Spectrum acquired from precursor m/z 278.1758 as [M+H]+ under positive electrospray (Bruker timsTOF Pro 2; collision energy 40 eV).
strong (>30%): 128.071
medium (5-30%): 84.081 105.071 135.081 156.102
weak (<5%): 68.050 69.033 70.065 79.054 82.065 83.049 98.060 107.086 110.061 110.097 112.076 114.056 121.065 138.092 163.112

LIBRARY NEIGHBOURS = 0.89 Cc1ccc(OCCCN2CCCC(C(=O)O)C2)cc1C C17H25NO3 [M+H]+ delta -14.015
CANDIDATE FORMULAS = C9H23N7OS (+0.2 ppm), C16H23NO3 (+2.6 ppm), C14H20FN5 (-6.3 ppm), C9H20FN7O2 (+8.2 ppm); 9 CHNOPSFCl formulas within 10 ppm
FORMULA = C16H23NO3
SMILES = Cc1ccc(C)c(OCCCN2CCC(C(=O)O)C2)c1
